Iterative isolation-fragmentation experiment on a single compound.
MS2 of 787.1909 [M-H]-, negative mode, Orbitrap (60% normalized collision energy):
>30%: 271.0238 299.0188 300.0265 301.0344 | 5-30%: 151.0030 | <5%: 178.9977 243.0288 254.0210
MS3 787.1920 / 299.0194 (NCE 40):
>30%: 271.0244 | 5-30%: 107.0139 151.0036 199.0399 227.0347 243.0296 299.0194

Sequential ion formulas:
C33H39O22-, minus C18H32O15 gives C15H7O7-
Give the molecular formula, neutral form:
C33H40O22
Compound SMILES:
O=c1c(OC2OC(CO)C(O)C(O)C2O)c(-c2ccc(O)c(O)c2)oc2cc(OC3OC(COC4OC(CO)C(O)C(O)C4O)C(O)C(O)C3O)cc(O)c12
Name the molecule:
Quercetin 3-O-beta-D-glucose-7-O-beta-D-gentiobioside
